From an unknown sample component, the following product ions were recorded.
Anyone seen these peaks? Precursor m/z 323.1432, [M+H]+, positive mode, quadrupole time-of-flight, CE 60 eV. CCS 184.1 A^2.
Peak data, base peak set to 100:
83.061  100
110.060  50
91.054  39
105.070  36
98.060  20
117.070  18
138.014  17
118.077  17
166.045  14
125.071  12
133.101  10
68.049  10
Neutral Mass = 322.1351
Formula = C16H22N2O3S
Smiles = Cc1nc(C)c(CNS(=O)(=O)c2ccc(C(C)(C)C)cc2)o1
